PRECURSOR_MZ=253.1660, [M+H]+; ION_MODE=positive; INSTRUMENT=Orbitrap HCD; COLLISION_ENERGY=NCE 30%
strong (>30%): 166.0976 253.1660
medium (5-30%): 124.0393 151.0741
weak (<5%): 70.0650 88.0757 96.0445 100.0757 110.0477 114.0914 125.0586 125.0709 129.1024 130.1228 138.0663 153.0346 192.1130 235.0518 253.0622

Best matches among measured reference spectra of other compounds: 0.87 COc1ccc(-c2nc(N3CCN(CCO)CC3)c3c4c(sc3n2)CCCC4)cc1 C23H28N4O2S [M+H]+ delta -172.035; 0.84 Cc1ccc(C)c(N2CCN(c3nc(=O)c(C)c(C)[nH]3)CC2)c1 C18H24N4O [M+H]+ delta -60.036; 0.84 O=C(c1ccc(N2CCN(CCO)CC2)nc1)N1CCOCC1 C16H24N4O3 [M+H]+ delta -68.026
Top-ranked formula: C12H20N4O2
Which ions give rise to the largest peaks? 192.1130 C10H14N3O+, 166.0976 C8H12N3O+, 151.0741 C7H9N3O+
Putative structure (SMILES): n1cnc(C)c(OC)c1N1CCN(CCO)CC1
